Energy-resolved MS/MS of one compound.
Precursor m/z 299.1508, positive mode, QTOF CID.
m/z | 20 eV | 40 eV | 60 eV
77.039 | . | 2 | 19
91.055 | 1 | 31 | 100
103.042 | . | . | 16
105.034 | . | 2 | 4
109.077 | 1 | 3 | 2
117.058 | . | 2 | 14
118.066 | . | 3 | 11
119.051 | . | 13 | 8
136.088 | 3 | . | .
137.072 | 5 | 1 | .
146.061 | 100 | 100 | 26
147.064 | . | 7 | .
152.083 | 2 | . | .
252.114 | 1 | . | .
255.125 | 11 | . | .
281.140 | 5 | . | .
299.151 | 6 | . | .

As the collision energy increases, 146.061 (C9H8NO+) gives way to 91.055 (C7H7+) as the dominant ion.
Question: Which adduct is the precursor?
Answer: [M+H]+
Question: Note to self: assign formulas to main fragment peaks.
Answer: 255.125 C14H15N4O+, 146.061 C9H8NO+, 119.051 C8H7O+, 118.066 C8H8N+, 117.058 C8H7N+, 103.042 C7H5N+, 91.055 C7H7+, 77.039 C6H5+
Question: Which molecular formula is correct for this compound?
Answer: C16H18N4O2
Question: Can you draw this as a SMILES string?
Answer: COc1ccc(CNC2CCOC2c2ccn[nH]2)cc1C#N
